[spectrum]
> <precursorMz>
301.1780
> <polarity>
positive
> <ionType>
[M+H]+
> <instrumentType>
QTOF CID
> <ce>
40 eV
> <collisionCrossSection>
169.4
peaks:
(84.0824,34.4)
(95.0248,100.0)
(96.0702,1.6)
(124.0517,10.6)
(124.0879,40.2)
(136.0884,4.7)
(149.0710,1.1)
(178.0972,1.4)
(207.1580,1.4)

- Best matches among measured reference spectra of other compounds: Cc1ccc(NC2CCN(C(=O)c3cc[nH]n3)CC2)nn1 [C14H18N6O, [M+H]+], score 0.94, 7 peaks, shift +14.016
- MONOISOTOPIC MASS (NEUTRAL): 300.1699
- Which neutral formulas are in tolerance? C15H20N6O (+2.9 ppm), C10H26FN4O3P (-6.4 ppm), C12H24N6OS (-8.4 ppm), C17H29ClS (+9.6 ppm); 22 CHNOPSFCl formulas within 10 ppm
- State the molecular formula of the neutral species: C15H20N6O
- Top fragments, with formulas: 136.0884 C7H10N3+, 124.0879 C6H10N3+, 124.0517 C5H6N3O+, 95.0248 C4H3N2O+, 84.0824 C5H10N+
- SMILES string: Cc1ccc(N(C)C2CCN(C(=O)c3cc[nH]n3)CC2)nn1
